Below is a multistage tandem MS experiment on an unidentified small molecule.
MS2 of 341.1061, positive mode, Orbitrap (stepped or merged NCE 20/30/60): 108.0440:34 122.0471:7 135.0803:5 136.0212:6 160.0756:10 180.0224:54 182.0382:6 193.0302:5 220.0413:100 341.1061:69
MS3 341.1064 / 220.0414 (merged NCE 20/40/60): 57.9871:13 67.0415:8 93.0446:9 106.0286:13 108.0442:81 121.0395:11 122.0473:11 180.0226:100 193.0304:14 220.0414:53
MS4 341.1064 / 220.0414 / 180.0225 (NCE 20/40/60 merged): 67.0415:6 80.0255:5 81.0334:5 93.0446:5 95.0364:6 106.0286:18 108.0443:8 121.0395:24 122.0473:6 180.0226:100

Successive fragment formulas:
C17H17N4O2S+, minus C8H9O gives C9H8N4OS+, minus C2H2N gives C7H6N3OS+
adduct: [M+H]+
formula: C17H16N4O2S
smiles: Cc1ccc(OCc2nn3c(-c4ccoc4C)nnc3s2)cc1C
name: 6-[(3,4-dimethylphenoxy)methyl]-3-(2-methylfuran-3-yl)-[1,2,4]triazolo[3,4-b][1,3,4]thiadiazole
